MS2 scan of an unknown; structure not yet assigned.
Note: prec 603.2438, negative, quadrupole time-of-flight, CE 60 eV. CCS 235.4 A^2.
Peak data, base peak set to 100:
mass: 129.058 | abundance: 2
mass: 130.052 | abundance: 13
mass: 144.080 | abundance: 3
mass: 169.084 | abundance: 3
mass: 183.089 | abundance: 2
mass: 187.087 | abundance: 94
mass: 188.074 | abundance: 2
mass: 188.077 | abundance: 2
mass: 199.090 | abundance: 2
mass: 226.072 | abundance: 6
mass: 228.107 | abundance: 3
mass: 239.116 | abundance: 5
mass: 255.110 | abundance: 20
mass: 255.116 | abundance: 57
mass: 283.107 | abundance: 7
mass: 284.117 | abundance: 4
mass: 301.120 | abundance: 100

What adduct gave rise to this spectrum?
[2M-H]-
Exact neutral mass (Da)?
302.1267
Ion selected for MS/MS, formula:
C32H35N4O8-
Formula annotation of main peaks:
301.120 C16H17N2O4-; 283.107 C16H15N2O3-; 255.116 C15H15N2O2-; 187.087 C11H11N2O-; 130.052 C5H8NO3-
Any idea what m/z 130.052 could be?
C5H8NO3-
Based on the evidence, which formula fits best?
C16H18N2O4
What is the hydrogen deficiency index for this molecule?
9
What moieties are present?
carboxylic acid, amide, alcohol, benzene ring, indole, pyrrolidine
Structural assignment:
CCc1cccc2[nH]c(C(=O)N3CCC(O)(C(=O)O)C3)cc12
